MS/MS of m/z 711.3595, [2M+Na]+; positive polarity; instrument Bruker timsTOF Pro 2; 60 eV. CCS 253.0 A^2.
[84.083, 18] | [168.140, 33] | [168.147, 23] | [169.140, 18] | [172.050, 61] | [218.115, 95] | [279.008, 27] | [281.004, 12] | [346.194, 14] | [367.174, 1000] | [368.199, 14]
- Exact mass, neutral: 344.1848
- Predicted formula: C18H24N4O3
- Precursor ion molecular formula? C36H48N8NaO6+
- Formula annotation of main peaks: 367.174 C18H24N4NaO3+, 172.050 C9H6N3O+, 168.140 C10H18NO+
- Proposed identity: 1-{1-[3-(2-methoxypyridin-4-yl)-1,2,4-oxadiazol-5-yl]-3-methylbutyl}piperidin-2-one
- Deduced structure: COc1cc(-c2noc(C(CC(C)C)N3CCCCC3=O)n2)ccn1
